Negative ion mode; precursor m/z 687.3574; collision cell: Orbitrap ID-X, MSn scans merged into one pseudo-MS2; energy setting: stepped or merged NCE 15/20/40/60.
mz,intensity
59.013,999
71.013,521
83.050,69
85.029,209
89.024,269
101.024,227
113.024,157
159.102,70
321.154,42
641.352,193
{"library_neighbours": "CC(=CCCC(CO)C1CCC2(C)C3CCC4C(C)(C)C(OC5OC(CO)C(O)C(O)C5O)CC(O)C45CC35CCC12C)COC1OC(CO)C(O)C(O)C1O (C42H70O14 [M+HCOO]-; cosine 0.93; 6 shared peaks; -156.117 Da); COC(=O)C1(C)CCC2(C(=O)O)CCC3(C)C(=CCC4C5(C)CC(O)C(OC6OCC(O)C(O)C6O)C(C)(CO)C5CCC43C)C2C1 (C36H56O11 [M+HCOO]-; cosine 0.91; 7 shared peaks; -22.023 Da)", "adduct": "[M+HCOO]-", "formula": "C33H54O12", "fragments": "641.352 C33H53O12-; 159.102 C8H15O3-; 113.024 C5H5O3-; 101.024 C4H5O3-; 89.024 C3H5O3-; 85.029 C4H5O2-; 71.013 C3H3O2-; 59.013 C2H3O2-", "np_class": "Terpenoids / Steroids", "smiles": "CC(C)(CCC(O)C(C)(O)C1CCC2(O)C3=CC(=O)C4CC(O)C(O)CC4(C)C3CCC12C)OC1OC(CO)C(O)C(O)C1O"}
